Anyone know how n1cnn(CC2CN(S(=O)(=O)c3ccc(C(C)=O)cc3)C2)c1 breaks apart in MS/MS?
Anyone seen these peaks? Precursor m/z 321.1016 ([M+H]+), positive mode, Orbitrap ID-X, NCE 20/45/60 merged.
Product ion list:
pico 321.1015 intens. 100
pico 183.0112 intens. 19
pico 147.0552 intens. 27
pico 137.0596 intens. 5
pico 119.0490 intens. 9
pico 109.0632 intens. 5
pico 108.0554 intens. 12
pico 91.0539 intens. 36
